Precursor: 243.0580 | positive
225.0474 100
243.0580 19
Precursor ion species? [M+H]+. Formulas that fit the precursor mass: C11H12FO3P (-0.4 ppm), C10H8F2N2O3 (+1.8 ppm), C13H10N2OS (-2.7 ppm), C15H11ClO (+3.6 ppm), C5H12ClFN6S (-3.9 ppm); 11 CHNOPSFCl formulas within 5 ppm. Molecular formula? C10H8F2N2O3. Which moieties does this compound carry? carboxylic acid; urea; benzene ring; aryl fluoride. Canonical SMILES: c1c(F)c(C(=O)O)cc(N2CCNC2=O)c1F. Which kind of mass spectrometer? Orbitrap ID-X. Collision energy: NCE 20%.
